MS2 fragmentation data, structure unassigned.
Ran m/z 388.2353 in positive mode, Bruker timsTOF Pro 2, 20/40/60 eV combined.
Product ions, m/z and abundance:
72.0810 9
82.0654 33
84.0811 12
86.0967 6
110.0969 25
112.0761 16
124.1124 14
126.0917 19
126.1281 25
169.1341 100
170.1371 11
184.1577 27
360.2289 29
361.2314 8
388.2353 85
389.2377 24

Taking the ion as [M+H]+, the neutral mass is 388.2353 - 1.0073 = 387.2280 Da.
Even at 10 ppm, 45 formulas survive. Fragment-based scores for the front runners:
C11H31FN9O3P +2.3 ppm, 88%
C20H29N5O3 +2.5 ppm, 88%
C15H30ClN9O +4.7 ppm, 88%
C14H30N9O2P +5.2 ppm, 88%
Result: C20H29N5O3 (+2.5 ppm, RDBE 9). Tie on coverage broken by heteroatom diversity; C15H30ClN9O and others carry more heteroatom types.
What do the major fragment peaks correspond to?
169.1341 C9H17N2O+, loss of C11H13N3O2
126.1281 C8H16N+, loss of C12H14N4O3
126.0917 C7H12NO+, loss of C13H18N4O2
124.1124 C8H14N+, loss of C12H16N4O3
112.0761 C6H10NO+, loss of C14H20N4O2
110.0969 C7H12N+, loss of C13H18N4O3
84.0811 C5H10N+, loss of C15H20N4O3; tetrahydropyridinium (piperidine type)
82.0654 C5H8N+, loss of C15H22N4O3
72.0810 C4H10N+, loss of C16H20N4O3
The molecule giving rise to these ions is COc1ccc(-c2cn(CC(=O)NC3CCN(C(C)C)CC3)nn2)cc1OC (C20H29N5O3).
